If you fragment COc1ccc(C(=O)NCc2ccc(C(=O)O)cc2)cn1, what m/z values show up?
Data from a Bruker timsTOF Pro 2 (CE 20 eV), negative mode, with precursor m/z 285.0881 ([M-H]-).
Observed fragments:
       ProductMz    rel. int. (%)
---------------------------------
        285.0891               56
        241.0988              100
        211.0887               30
        151.0517               41
        108.0464               16
        106.0307               13
